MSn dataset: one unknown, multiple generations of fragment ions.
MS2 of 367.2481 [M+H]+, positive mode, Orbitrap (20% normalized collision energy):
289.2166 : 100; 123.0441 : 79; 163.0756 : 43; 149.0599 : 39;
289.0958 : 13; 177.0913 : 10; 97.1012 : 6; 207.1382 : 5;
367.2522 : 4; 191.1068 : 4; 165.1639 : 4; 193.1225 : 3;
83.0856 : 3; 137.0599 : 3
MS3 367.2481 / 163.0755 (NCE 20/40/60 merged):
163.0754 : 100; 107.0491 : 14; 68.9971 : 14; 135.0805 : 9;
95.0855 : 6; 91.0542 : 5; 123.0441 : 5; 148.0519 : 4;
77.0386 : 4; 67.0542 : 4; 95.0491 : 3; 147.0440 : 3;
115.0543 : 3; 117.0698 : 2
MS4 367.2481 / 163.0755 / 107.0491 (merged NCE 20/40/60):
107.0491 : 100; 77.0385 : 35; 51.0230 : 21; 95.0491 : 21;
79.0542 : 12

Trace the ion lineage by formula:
C21H35O5+, minus C11H24O3 gives C10H11O2+, minus C3H4O gives C7H7O+
FORMULA: C21H34O5
SMILES: CC(=O)OC(CCCCCCCCCC(C)O)Cc1cc(O)cc(O)c1
NAME: [(2R,12S)-1-(3,5-dihydroxyphenyl)-12-hydroxytridecan-2-yl] acetate
